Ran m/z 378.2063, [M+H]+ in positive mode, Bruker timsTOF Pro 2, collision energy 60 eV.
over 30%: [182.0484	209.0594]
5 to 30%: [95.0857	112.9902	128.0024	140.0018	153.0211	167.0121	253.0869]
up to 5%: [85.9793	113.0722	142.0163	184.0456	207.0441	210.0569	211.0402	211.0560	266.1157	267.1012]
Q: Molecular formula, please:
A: C19H28ClN5O
Q: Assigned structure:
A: CN1CCN(C(=O)c2nc(N3CCCC3)ncc2Cl)C2(CCCCC2)C1
